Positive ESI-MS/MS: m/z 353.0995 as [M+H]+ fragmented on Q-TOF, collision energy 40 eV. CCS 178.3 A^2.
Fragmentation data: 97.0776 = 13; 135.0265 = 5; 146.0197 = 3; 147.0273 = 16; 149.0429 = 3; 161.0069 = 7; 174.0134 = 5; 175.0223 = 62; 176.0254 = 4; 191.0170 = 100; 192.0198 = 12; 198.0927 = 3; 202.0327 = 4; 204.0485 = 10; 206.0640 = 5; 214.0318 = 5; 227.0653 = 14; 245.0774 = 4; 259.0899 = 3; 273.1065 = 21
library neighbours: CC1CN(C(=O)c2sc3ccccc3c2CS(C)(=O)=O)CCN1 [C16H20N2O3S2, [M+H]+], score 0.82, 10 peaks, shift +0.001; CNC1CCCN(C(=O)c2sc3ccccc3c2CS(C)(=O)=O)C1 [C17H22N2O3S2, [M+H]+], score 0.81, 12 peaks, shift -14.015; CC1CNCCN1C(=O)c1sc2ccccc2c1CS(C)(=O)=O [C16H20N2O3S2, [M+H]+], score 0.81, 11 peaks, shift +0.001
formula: C16H20N2O3S2
smiles: CN(C(=O)c1sc2ccccc2c1CS(C)(=O)=O)C1CCNC1
name: 3-(methanesulfonylmethyl)-N-methyl-N-(pyrrolidin-3-yl)-1-benzothiophene-2-carboxamide
